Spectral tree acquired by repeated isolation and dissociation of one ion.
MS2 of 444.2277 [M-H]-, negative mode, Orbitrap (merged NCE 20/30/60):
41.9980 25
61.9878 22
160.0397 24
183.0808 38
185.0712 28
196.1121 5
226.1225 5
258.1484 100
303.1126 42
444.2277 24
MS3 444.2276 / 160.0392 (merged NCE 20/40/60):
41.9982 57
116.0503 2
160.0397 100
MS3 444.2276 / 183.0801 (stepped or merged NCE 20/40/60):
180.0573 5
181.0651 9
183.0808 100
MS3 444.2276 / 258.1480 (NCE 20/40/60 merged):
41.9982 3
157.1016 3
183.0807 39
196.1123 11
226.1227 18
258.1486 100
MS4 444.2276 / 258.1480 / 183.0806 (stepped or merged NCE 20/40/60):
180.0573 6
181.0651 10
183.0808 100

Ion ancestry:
C27H30N3O3-, minus C18H24N2O gives C9H6NO2-
C27H30N3O3-, minus C11H10N2O gives C16H20NO2-, minus C3H9NO gives C13H11O-
formula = C27H31N3O3
smiles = COCCN1C(=O)c2ccccc2C(C(=O)NCCc2c[nH]c3ccccc23)C12CCCC2
